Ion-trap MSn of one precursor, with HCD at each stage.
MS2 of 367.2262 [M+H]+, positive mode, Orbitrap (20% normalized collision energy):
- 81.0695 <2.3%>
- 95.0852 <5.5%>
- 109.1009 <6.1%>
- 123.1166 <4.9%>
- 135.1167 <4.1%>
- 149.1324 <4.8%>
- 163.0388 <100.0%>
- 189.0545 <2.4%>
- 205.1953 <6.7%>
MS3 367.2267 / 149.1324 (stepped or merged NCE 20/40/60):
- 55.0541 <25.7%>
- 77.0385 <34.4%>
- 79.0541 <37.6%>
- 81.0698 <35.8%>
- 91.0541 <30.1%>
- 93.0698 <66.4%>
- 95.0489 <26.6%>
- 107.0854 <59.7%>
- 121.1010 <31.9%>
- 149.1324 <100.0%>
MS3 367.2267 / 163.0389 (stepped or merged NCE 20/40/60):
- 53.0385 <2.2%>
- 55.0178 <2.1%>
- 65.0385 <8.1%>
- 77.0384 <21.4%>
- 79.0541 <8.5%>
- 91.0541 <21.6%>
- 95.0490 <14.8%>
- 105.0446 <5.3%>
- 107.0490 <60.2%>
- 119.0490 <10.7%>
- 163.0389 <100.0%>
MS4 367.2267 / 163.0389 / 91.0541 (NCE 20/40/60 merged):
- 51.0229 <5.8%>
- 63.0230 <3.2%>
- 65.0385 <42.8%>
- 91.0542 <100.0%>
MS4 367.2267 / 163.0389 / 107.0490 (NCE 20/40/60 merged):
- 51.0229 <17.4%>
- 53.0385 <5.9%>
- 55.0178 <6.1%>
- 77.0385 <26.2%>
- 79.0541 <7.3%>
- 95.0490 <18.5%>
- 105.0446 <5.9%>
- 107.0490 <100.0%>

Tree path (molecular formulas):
C24H31O3+, minus C13H14O3 gives C11H17+
C24H31O3+, minus C15H24 gives C9H7O3+, minus C2O2 gives C7H7O+
Question: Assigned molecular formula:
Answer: C24H30O3
Question: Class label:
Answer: Lipids and lipid-like molecules / Prenol lipids
Question: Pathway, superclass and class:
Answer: Shikimates and Phenylpropanoids; Coumarins
Question: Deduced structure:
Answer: CC(C)=CCCC(C)=CCCC(C)=CCOc1ccc2ccc(=O)oc2c1
Question: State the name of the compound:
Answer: Umbelliprenin
Question: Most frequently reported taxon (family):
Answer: Apiaceae
